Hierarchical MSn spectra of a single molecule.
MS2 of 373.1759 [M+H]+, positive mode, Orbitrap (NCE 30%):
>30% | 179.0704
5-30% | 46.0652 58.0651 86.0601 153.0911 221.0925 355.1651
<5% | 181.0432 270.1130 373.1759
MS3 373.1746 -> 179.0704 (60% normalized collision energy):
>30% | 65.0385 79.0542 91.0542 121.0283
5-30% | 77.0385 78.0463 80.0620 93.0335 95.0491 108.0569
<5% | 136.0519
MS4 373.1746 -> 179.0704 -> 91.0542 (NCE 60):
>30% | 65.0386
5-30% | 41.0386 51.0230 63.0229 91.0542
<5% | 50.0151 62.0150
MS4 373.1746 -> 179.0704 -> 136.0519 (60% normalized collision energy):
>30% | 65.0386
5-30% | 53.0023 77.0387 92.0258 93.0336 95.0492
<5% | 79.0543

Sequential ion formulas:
C20H25N2O5+ -(C10H14N2O2)-> C10H11O3+ -(C3H4O3)-> C7H7+
C20H25N2O5+ -(C10H14N2O2)-> C10H11O3+ -(C2H3O)-> C8H8O2+
- What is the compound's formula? C20H24N2O5
- Predicted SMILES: COc1cc(C(=O)Nc2cccc(OCC(=O)N(C)C)c2)cc(OC)c1C
